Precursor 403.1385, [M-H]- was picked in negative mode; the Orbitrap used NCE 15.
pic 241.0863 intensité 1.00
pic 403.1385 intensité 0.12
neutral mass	404.1471
formula	C21H24O8
neutral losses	C6H10O5 (an anhydrohexose) to 241.0863
np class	Shikimates and Phenylpropanoids > Stilbenoids > Monomeric stilbenes
groups	phenol; alcohol; methoxy; glycoside; benzene ring
smiles	COc1cc(O)cc(C=Cc2ccc(OC3OC(CO)C(O)C(O)C3O)cc2)c1
name	Pinostilbenoside
main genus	Pinus
